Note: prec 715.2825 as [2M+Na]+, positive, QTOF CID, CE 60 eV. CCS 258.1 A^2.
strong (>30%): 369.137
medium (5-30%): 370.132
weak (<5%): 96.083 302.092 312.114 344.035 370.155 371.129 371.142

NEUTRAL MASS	346.1463
FORMULA	C17H22N4O2S
SMILES	CCNC(=O)c1ccc(NCc2csc(CC(=O)NC)n2)c(C)c1
